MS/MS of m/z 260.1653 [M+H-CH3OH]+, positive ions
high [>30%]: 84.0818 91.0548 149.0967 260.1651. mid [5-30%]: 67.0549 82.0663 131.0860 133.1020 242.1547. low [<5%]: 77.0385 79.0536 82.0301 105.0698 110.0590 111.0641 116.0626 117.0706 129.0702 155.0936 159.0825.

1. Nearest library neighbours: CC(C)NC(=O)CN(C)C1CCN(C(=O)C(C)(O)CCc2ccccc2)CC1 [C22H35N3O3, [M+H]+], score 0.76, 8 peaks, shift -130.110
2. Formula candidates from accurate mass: C10H25N7OS (+0.4 ppm), C14H26FNO4 (-1.2 ppm), C17H25NO3 (+2.7 ppm); 10 CHNOPSFCl formulas within 10 ppm
3. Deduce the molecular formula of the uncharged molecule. C17H25NO3
4. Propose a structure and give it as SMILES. C(C)(c1ccccc1)C(C)(O)C(=O)NCC1(OC)CCC1
5. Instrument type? Bruker timsTOF Pro 2
6. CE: 20/40/60 eV combined
7. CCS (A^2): 159.9
